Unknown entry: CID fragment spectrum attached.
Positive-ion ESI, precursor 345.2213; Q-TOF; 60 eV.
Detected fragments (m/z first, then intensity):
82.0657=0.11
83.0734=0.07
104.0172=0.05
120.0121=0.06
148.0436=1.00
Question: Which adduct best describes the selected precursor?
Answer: [M+H]+
Question: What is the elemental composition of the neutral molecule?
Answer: C17H32N2O3S
Question: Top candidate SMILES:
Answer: O=C(CN1CCS(=O)(=O)CC1)NC1CCCC(C(C)(C)C)CC1
